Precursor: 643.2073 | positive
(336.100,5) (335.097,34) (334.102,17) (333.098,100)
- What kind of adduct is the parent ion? [2M+Na]+
- Neutral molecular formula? C15H19ClN2O3
- Which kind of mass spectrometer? Bruker timsTOF Pro 2
- Collision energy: 40 eV
- CCS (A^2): 240.6
